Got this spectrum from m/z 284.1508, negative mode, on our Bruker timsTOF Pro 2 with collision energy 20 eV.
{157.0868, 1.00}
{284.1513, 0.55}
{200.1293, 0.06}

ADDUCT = [M-H]-
NEUTRAL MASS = 285.1576
CANDIDATE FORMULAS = C14H23NO5 (+1.6 ppm), C12H25F2NO2S (+2.3 ppm), C8H24N5O4P (+5.2 ppm), C14H24ClN3O (-9.5 ppm); 13 CHNOPSFCl formulas within 10 ppm
FORMULA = C14H23NO5
PRECURSOR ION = C14H22NO5-
SMILES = CC1OC(C)C(C(=O)N2CCOC(CC(=O)O)C2)C1C
